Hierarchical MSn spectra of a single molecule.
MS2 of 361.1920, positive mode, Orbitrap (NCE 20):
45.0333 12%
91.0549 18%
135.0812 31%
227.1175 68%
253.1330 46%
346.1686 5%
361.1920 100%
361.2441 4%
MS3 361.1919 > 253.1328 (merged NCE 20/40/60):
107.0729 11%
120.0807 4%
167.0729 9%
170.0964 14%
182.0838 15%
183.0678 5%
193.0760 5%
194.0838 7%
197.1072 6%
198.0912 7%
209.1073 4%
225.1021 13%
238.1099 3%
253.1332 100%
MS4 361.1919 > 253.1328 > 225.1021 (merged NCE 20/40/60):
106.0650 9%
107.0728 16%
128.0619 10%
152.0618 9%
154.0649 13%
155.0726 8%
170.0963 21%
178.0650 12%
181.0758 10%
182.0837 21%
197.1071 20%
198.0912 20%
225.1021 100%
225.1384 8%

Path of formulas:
C20H26FN2O3+ -(C4H9FO2)-> C16H17N2O+ -(C2H4)-> C14H13N2O+
Note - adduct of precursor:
[M+H]+
From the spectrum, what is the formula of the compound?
C20H25FN2O3
Top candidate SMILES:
c1cc(C=Cc2ccc(NC)cc2)cnc1OCCOCCOCCF
Title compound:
Flobetapir
